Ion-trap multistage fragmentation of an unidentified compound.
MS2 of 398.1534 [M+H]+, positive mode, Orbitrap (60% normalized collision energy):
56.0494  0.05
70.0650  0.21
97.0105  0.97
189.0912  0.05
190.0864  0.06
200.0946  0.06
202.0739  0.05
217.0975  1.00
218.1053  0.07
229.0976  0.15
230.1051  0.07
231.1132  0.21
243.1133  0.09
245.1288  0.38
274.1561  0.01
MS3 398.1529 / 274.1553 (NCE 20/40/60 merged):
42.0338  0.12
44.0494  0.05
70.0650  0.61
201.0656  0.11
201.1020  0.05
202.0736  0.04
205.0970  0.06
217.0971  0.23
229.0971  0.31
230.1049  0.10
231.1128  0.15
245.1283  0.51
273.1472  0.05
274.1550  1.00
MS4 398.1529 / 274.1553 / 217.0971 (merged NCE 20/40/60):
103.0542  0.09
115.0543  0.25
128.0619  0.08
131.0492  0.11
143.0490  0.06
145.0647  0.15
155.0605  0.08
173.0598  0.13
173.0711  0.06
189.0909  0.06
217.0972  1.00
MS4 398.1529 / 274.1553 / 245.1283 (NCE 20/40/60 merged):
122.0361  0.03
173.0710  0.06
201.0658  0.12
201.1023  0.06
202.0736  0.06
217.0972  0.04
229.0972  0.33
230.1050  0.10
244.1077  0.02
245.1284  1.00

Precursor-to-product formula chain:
C21H24N3O3S+, minus C6H4OS gives C15H20N3O2+, minus C3H7N gives C12H13N2O2+
C21H24N3O3S+, minus C6H4OS gives C15H20N3O2+, minus CH3N gives C14H17N2O2+
Formula: C21H23N3O3S
Smiles: COc1ccc(-c2cc3n(n2)CCCN(C(=O)Cc2cccs2)C3)cc1OC
